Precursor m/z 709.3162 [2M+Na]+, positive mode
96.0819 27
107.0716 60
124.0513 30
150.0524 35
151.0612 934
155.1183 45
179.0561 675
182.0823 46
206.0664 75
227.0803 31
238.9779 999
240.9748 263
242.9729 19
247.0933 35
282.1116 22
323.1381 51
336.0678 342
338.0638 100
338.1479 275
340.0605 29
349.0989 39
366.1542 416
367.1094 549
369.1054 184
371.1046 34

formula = C17H21N5O3
precursor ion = C34H42N10NaO6+
name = 1-[2-(5-methyl-1H-1,2,3,4-tetrazol-1-yl)-3-phenylpropanoyl]piperidine-3-carboxylic acid
smiles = Cc1nnnn1C(Cc1ccccc1)C(=O)N1CCCC(C(=O)O)C1
instrument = Bruker timsTOF Pro 2
collision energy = 60 eV
ccs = 251.1
